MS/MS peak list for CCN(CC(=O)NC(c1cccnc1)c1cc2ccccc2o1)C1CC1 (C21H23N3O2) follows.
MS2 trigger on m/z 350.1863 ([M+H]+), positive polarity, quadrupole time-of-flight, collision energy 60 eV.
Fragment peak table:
127.054 4
151.054 11
152.062 41
178.065 13 C13H8N+
179.073 19 C13H9N+
180.081 92 C13H10N+
181.065 18
190.067 2 C14H8N+
206.062 3 C14H8NO+
207.068 26 C14H9NO+
208.076 100 C14H10NO+
CCS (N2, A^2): 193.4
